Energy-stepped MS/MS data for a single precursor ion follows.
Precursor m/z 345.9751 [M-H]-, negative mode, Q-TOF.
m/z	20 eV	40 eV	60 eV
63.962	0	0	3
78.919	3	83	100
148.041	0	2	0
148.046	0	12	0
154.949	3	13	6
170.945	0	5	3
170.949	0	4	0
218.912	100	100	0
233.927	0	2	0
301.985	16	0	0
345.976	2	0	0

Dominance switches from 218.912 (C6H4BrO2S-) to 78.919 (Br-) across the collision energy range.
fragments: 301.985 C11H13BrNO2S-; 218.912 C6H4BrO2S-; 154.949 C6H4Br-; 148.046 C5H10NO2S-; 78.919 Br-
formula: C12H14BrNO4S
smiles: O=S(=O)(c1cc(Br)ccc1C(=O)O)N1CCC(C)C1
